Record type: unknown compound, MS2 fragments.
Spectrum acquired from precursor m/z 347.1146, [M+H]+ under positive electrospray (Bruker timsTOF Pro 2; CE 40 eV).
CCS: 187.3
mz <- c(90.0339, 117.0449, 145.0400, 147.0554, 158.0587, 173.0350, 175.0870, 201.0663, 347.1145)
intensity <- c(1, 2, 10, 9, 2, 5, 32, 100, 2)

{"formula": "C19H14N4O3", "smiles": "Cc1cc(O)c2cc(NC(=O)c3n[nH]c(=O)c4ccccc34)ccc2n1"}
